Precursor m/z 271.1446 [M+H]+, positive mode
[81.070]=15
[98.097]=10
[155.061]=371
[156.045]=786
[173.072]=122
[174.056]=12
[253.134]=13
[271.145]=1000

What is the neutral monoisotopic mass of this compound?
270.1368
Based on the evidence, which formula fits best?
C16H18N2O2
Elemental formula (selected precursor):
C16H19N2O2+
SMILES:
O=C(NC1CCC(O)CC1)c1cccc2cccnc12
MS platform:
Bruker timsTOF Pro 2
Which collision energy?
20 eV
CCS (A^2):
166.6
